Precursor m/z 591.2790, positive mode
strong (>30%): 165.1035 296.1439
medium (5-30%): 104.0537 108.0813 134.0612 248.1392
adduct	[2M+H]+
neutral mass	295.1354
formula	C14H21N3O2S
smiles	CNC(=O)c1ccc(NC(=O)C(N)CCSC)c(C)c1
instrument	Bruker timsTOF Pro 2
collision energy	stepped 20/40/60 eV
ccs	238.5
